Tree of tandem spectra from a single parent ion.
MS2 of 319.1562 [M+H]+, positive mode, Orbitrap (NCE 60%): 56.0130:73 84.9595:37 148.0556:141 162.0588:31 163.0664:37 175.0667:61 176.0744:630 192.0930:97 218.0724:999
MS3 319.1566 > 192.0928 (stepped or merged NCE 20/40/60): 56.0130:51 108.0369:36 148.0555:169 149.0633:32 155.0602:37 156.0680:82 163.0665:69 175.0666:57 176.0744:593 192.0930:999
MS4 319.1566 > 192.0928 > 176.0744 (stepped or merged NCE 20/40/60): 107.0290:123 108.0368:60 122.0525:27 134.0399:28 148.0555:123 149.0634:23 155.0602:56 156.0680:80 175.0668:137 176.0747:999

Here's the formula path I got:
C16H20FN4O2+ -(C6H9NO2)-> C10H11FN3+ -(H2N)-> C10H9FN2+
Candidate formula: C16H19FN4O2
Structural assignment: CC1(NC(=O)NCc2ccc(-n3ccnc3)c(F)c2)CCOC1
Name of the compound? 1-{[3-fluoro-4-(1H-imidazol-1-yl)phenyl]methyl}-3-(3-methyloxolan-3-yl)urea
